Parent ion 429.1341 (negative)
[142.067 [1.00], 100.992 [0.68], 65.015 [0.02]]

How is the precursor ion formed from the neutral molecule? [M+HCOO]-. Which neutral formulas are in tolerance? C20H21ClN4O2 (+1.5 ppm), C15H22Cl2N8 (+3.8 ppm), C13H23F3N6S2 (-4.9 ppm), C19H25ClO6 (+5.0 ppm), C21H16N6O2 (+6.3 ppm); 128 CHNOPSFCl formulas within 10 ppm. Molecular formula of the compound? C20H21ClN4O2. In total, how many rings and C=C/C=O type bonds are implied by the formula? 12. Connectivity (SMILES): C1(Cn2cc(Cl)cn2)CC(O)C(NC(=O)Cc2ccc3cccnc3c2)C1. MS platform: Bruker timsTOF Pro 2. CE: 60 eV. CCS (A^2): 205.9.
